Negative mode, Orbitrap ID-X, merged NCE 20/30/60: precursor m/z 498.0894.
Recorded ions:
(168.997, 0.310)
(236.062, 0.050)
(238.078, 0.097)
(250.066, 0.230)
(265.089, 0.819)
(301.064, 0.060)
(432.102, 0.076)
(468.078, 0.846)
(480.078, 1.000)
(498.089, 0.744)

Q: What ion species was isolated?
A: [M-H]-
Q: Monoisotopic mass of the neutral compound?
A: 499.0978
Q: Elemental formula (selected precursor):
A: C24H19Cl2FN5O2-
Q: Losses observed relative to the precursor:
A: H2O (water) to 480.078; CH2O (formaldehyde) to 468.078
Q: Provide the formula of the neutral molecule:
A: C24H20Cl2FN5O2
Q: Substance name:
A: VX-11e
Q: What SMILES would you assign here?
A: Cc1cnc(Nc2ccc(F)cc2Cl)nc1-c1c[nH]c(C(=O)NC(CO)c2cccc(Cl)c2)c1
